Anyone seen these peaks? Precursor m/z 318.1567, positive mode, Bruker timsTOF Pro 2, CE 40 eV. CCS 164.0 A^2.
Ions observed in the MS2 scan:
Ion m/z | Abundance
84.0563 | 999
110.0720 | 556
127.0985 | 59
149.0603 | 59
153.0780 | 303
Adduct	[M+H]+
Formula	C15H19N5O3
Groups	urea, benzene ring
Smiles	c12cc(CCNC(=O)NC(C)c3nncn3C)ccc1OCO2
